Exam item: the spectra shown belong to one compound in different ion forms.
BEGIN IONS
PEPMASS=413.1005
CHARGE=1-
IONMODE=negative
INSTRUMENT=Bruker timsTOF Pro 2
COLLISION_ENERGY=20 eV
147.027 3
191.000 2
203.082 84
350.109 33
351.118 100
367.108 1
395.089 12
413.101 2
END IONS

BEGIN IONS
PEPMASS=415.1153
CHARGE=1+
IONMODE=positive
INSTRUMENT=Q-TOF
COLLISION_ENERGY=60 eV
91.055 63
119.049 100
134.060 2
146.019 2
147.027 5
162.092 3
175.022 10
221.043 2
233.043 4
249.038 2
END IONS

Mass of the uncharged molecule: 414.1078 from 413.1005 as [M-H]-, 414.1080 from 415.1153 as [M+H]+.
FORMULA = C21H22N2O3S2
FRAGMENTS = from the [M+H]+ precursor, 175.022 C10H7OS+; 162.092 C10H12NO+; 147.027 C9H7S+; 119.049 C8H7O+; 91.055 C7H7+
SMILES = CCNC(=O)c1cccc(CNC(=O)c2sc3ccccc3c2CS(C)=O)c1
